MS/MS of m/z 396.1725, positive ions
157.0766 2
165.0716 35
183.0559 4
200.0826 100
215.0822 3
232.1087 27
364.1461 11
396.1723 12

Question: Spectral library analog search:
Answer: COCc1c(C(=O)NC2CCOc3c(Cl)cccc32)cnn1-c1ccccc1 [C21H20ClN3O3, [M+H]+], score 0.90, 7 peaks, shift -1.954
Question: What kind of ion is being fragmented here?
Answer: [M+H]+
Question: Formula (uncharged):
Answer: C22H22FN3O3
Question: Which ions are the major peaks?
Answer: 364.1461 C21H19FN3O2+; 165.0716 C10H10FO+
Question: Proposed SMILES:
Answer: COCc1c(C(=O)NC2CCCOc3cc(F)ccc32)cnn1-c1ccccc1
Question: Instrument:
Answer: Bruker timsTOF Pro 2
Question: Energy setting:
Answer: 20 eV
Question: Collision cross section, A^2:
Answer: 198.5
